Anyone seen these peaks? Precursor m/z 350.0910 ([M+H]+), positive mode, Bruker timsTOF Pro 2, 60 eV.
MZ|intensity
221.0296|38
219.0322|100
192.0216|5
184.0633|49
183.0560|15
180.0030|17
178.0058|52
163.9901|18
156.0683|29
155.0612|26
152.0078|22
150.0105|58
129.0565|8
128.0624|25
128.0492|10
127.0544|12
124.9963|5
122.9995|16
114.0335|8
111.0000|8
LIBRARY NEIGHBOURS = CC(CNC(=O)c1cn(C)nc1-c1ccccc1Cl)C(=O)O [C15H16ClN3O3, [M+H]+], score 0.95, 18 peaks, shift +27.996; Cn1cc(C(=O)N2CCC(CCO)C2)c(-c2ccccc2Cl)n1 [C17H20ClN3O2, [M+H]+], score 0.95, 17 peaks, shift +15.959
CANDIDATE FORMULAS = C9H16ClN9O2S (+0.3 ppm), C8H18Cl2FN7O3 (+1.4 ppm), C12H23ClF2NO2PS (-1.9 ppm), C16H16ClN3O4 (+2.3 ppm); 100 CHNOPSFCl formulas within 10 ppm
FORMULA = C16H16ClN3O4
NAME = 4-[3-(2-chlorophenyl)-1-methyl-1H-pyrazole-4-carbonyl]morpholine-2-carboxylic acid
SMILES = Cn1cc(C(=O)N2CCOC(C(=O)O)C2)c(-c2ccccc2Cl)n1
